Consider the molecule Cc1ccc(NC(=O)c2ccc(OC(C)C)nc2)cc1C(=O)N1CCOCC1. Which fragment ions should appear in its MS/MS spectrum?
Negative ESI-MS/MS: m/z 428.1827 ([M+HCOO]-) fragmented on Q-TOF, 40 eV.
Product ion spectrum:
#ProductMz,Int. %
382.177,100
340.130,79
338.115,52
136.078,5
176.035,5
297.123,4
310.123,4
341.125,3
282.130,2
176.041,2
